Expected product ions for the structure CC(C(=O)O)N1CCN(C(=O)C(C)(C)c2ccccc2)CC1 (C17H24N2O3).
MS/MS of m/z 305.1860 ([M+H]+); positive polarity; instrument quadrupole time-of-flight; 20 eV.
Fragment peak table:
305.187  56 (C17H25N2O3+) | 159.114  24 (C7H15N2O2+) | 157.098  2 (C7H13N2O2+) | 119.086  100 (C9H11+) | 113.108  5 (C6H13N2+) | 91.055  6
CCS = 173.1
